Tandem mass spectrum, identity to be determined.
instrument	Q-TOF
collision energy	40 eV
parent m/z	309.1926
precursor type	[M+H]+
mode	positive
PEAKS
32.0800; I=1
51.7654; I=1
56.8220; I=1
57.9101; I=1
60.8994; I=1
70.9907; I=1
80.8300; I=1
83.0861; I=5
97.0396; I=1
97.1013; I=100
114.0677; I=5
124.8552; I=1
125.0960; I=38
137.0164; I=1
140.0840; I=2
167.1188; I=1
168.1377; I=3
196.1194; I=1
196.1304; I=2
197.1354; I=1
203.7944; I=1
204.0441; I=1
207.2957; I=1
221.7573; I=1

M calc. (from [M+H]+): 309.1926 - 1.0073 = 308.1853 Da
Filtering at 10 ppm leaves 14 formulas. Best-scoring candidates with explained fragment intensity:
C15H24N4O3 +1.6 ppm, 91%
C9H25N8O2P +4.9 ppm, 90%
C13H23F3N4O +9.5 ppm, 90%
Tied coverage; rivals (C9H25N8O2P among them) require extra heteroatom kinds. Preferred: C15H24N4O3, +1.6 ppm, RDBE 6.
Can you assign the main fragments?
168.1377 C10H18NO+, loss of C5H7N3O2
125.0960 C8H13O+, loss of C7H12N4O2
114.0677 C4H8N3O+, loss of C11H17NO2
97.1013 C7H13+, loss of C8H12N4O3
83.0861 C6H11+, loss of C9H14N4O3
Result: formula C15H24N4O3, SMILES Cc1nc(CNC(=O)C(C)NC(=O)CC2CCCCC2)no1
FYI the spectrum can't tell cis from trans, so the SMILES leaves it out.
